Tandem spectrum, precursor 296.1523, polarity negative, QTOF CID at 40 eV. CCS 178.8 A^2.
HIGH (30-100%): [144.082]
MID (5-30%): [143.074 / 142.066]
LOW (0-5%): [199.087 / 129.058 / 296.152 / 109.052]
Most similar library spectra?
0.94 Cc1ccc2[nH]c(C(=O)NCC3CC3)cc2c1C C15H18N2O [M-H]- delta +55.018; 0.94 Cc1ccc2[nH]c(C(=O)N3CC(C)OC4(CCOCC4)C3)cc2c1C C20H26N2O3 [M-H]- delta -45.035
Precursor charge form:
[M-H]-
Elemental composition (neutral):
C16H19N5O
Proposed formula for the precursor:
C16H18N5O-
For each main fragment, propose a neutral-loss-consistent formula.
199.087 C12H11N2O-, 144.082 C10H10N-, 143.074 C10H9N-, 142.066 C10H8N-, 129.058 C9H7N-
Which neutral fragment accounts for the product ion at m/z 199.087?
C4H7N3
Report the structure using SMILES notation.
Cc1ccc2[nH]c(C(=O)NCc3nnc(C)n3C)cc2c1C
